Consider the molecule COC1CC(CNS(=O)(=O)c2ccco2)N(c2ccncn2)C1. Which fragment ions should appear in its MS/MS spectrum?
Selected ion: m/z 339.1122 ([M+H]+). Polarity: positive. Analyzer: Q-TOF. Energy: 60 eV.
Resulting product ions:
80.0378 <27>, 80.0502 <4>, 82.0530 <2>, 93.0453 <4>, 94.0531 <13>, 96.0560 <7>, 108.0563 <29>, 110.0480 <8>, 119.0611 <2>, 120.0563 <100>, 130.9802 <4>, 133.0716 <2>, 134.0717 <4>, 136.0514 <8>, 137.0589 <18>, 138.0663 <9>, 146.0719 <10>, 148.0875 <8>, 152.0824 <3>, 160.0879 <4>
